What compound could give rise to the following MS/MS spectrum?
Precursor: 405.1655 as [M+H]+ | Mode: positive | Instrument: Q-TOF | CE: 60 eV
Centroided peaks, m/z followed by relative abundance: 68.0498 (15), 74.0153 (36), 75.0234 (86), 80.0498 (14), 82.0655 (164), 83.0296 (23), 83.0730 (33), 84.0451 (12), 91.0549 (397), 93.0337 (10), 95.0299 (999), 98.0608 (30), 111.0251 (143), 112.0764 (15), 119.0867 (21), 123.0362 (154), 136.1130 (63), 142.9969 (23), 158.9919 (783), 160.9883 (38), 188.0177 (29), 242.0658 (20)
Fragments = 158.9919 C6H4FO2S+, 95.0299 C6H4F+, 82.0655 C5H8N+, 75.0234 C6H3+, 74.0153 C6H2+
Formula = C21H25FN2O3S
Smiles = O=C(NCCCc1ccccc1)C1CCN(S(=O)(=O)c2ccccc2F)CC1
